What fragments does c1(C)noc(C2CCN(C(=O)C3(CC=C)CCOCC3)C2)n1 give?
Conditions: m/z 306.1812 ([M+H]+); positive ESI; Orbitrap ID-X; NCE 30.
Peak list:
43.0180; 5% / 55.0544; 8% / 79.0544; 37% / 81.0701; 100% / 83.0493; 5% / 95.0858; 7% / 107.0859; 19% / 125.0965; 45%
